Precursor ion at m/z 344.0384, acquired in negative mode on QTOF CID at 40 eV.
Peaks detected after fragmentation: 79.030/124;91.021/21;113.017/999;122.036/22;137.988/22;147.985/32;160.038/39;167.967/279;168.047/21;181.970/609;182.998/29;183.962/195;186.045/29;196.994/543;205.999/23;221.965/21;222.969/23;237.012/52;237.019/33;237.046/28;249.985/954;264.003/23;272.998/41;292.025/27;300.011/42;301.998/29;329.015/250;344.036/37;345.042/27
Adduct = [M-H]-
Formula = C15H12ClN5OS
Smiles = Cn1ccnc1Sc1ccc(Cl)cc1NC(=O)c1cnccn1
Name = N-{5-chloro-2-[(1-methyl-1H-imidazol-2-yl)sulfanyl]phenyl}pyrazine-2-carboxamide
